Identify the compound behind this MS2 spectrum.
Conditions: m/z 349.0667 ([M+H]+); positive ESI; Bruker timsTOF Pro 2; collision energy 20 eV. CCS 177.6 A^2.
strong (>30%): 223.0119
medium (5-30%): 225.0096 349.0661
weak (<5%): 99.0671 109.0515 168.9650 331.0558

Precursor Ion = C15H18BrN4O+
Fragments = 331.0558 C15H16BrN4+; 223.0119 C11H12Br+; 168.9650 C7H6Br+
Formula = C15H17BrN4O
Rdbe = 9
Groups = amide, benzene ring, aryl bromide
Name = 1-(3-bromophenyl)-N-[(4H-1,2,4-triazol-3-yl)methyl]cyclopentane-1-carboxamide
Smiles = O=C(NCc1nnc[nH]1)C1(c2cccc(Br)c2)CCCC1
